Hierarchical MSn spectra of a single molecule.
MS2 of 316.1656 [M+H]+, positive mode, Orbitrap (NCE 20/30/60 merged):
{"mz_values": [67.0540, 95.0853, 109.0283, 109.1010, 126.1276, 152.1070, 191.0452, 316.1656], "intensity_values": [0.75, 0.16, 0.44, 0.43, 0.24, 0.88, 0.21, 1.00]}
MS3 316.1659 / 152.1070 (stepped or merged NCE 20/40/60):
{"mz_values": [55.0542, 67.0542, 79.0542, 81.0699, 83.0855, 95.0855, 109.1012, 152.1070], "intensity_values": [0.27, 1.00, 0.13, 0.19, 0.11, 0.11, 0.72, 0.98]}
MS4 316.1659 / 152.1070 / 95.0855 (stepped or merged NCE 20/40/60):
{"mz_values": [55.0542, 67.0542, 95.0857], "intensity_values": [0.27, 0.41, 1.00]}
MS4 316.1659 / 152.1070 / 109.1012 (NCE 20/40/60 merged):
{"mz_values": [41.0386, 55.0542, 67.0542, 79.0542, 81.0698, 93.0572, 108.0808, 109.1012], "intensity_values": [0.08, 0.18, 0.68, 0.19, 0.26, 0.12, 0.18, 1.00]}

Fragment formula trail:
C17H22N3O3+, minus C8H8N2O2 gives C9H14NO+, minus C2H3NO gives C7H11+
C17H22N3O3+, minus C8H8N2O2 gives C9H14NO+, minus CHNO gives C8H13+
FORMULA: C17H21N3O3
SMILES: Cc1occc1-c1cc(NC(=O)N2CC3CCCCC3C2)no1
